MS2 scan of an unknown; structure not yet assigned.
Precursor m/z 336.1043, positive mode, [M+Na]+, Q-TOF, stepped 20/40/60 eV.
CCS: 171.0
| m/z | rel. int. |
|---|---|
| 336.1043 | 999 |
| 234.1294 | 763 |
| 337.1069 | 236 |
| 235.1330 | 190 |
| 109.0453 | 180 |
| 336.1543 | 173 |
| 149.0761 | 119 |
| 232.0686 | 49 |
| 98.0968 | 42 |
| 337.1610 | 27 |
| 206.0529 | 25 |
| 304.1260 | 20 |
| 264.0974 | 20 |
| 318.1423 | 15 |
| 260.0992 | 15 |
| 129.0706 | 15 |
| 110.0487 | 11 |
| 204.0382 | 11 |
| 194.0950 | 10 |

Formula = C15H20FNO3S
Rdbe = 6
Smiles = CC(CS(C)(=O)=O)N(C(=O)Cc1cccc(F)c1)C1CC1
Name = N-cyclopropyl-2-(3-fluorophenyl)-N-(1-methanesulfonylpropan-2-yl)acetamide
